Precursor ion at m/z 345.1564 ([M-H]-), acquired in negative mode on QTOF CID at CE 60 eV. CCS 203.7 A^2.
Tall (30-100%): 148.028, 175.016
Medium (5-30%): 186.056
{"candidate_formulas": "C17H22N4O4 (-1.2 ppm), C17H25ClF2N2O (+3.8 ppm), C10H19F5N8 (-4.6 ppm), C16H27ClN2O4 (-6.5 ppm); 55 CHNOPSFCl formulas within 10 ppm", "formula": "C17H22N4O4", "smiles": "O=c1oc2cc(NC(=O)C3CCN(C(=O)N(C)C)CC3)ccc2n1C"}
